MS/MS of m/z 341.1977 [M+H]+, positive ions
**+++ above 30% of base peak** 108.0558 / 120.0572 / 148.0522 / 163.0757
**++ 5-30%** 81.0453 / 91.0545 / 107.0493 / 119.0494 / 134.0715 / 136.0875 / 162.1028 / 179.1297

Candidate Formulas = C19H24N4O2 (+1.5 ppm), C17H29N2O3P (-3.4 ppm), C9H25FN10OS (-3.9 ppm), C18H28O6 (+5.4 ppm); 39 CHNOPSFCl formulas within 10 ppm
Formula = C19H24N4O2
Fragments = 163.0757 C10H11O2+; 120.0572 C6H6N3+; 108.0558 C5H6N3+
Diagnostic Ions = 91.0545 = benzyl/tropylium
Rdbe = 10
Smiles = CC(C)c1ccc(C(=O)NC2CCN(c3cccnn3)CC2)c(O)c1
Instrument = Bruker timsTOF Pro 2
Collision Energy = 60 eV
Ccs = 190.0
